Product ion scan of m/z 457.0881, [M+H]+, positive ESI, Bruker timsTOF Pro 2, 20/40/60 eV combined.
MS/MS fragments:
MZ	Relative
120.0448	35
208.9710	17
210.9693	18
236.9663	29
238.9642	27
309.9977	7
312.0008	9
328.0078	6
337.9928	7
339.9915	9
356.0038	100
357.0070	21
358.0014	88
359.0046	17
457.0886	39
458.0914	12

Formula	C21H21BrN4O3
Smiles	Brc1ccc2nc(CNc3ccccc3C(=O)NCC3CCCO3)cc(=O)n2c1
